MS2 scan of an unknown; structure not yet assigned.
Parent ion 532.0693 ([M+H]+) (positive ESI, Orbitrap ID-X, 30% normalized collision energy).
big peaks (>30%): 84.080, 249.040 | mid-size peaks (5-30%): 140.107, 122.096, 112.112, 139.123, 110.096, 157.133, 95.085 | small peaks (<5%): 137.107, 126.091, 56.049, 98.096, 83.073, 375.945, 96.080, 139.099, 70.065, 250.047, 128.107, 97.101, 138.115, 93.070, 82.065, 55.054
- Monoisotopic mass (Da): 531.0631
- Formula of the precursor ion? C21H22F3IN3O2+
- Peak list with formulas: 249.040 C13H6F3NO+, 140.107 C8H14NO+, 84.080 C5H10N+
- Annotation, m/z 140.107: C8H14NO+
- Interpret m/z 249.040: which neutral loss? C8H16IN2O
- Peaks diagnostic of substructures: 84.080 = tetrahydropyridinium (piperidine type)
- Identify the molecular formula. C21H21F3IN3O2
- What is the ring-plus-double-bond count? 11
- Compound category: Benzene and substituted derivatives / Benzoic acids and derivatives
- Substructure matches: amide, alcohol, secondary amine, aniline nitrogen, benzene ring, piperidine, aryl fluoride
- Give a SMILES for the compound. O=C(c1ccc(F)c(F)c1Nc1ccc(I)cc1F)N1CC(O)(C2CCCCN2)C1
- Proper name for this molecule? Cobimetinib
